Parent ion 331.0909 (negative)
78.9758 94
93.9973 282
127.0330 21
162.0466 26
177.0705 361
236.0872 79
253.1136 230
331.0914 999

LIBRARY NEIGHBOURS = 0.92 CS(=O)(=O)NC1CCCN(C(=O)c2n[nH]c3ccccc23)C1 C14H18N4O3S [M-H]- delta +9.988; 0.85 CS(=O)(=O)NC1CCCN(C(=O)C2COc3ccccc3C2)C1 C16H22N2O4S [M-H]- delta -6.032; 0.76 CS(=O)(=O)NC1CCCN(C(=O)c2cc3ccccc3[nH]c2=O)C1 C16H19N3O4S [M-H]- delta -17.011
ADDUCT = [M-H]-
NEUTRAL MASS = 332.0977
CANDIDATE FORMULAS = C12H20N4O3S2 (+1.5 ppm), C11H24O7S2 (+5.5 ppm), C12H17FN4O4S (+8.2 ppm); 80 CHNOPSFCl formulas within 10 ppm
FORMULA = C12H20N4O3S2
PRECURSOR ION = C12H19N4O3S2-
FRAGMENTS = 253.1136 C11H17N4OS-, 236.0872 C11H14N3OS-, 177.0705 C6H13N2O2S-, 93.9973 CH4NO2S-
SMILES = CNc1snc(C)c1C(=O)N1CCCC(NS(C)(=O)=O)C1
INSTRUMENT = Bruker timsTOF Pro 2
COLLISION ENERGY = 20/40/60 eV combined
CCS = 171.2
